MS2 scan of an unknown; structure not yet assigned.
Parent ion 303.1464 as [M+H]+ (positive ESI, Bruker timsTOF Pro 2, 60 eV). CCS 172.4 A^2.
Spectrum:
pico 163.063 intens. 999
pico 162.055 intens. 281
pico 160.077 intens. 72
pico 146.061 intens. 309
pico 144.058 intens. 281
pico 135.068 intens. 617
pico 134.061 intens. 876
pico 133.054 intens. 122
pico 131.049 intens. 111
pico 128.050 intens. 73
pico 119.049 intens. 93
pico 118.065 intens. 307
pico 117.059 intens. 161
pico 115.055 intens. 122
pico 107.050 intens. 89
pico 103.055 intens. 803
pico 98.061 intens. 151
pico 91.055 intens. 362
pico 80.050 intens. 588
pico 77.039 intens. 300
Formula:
C15H18N4O3
List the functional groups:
amide, phenol, methoxy, benzene ring
Give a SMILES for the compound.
CCn1cc(C(=O)N2CCc3cc(O)c(OC)cc3C2)nn1
